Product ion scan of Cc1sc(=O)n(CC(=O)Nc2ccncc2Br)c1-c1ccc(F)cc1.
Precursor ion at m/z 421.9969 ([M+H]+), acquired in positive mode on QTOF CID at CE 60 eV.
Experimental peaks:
194.044 (100.0)(C10H9FNS+) 172.972 (47.6) 167.033 (26.5) 166.026 (8.7) 165.019 (3.1) 162.072 (2.7) 152.010 (21.1) 147.027 (6.1) 134.052 (11.3) 133.046 (21.1) 123.061 (14.2) 121.045 (2.2) 109.045 (2.4)(C7H6F+) 94.053 (13.7)(C5H6N2+) 93.045 (3.1)(C5H5N2+)
